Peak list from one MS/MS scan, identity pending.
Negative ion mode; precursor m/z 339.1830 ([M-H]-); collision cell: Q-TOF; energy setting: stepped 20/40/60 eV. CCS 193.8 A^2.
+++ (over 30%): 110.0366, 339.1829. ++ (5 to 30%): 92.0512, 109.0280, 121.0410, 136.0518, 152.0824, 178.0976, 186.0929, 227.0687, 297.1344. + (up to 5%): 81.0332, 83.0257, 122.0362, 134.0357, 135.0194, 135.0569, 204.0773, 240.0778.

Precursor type [M-H]-; M(neutral) = 339.1830 + 1.0073 = 340.1903 Da.
Formula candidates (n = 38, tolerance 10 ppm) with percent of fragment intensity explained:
C19H24N4O2 +1.0 ppm, 100%
C14H25ClN8 +3.5 ppm, 97%
C17H29N2O3P -3.8 ppm, 97%
Fragment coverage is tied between C19H24N4O2 and C14H25ClN8; the assignment is C19H24N4O2 (+1.0 ppm, RDBE 10).
Identify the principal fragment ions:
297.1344 C16H17N4O2-, loss of propene (C3H6)
186.0929 C12H12NO-, loss of C7H11N3O
178.0976 C9H12N3O-, loss of C10H11NO
152.0824 C7H10N3O-, loss of C12H13NO
136.0518 C6H6N3O-, loss of C13H17NO
134.0357 C6H4N3O-, loss of C13H19NO
121.0410 C6H5N2O-, loss of C13H18N2O
110.0366 C4H4N3O-, loss of C15H19NO
92.0512 C6H6N-, loss of C13H17N3O2
Candidate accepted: n1ccnc(OC(C)C)c1N1CCC(C(=O)Nc2ccccc2)CC1, C19H24N4O2.
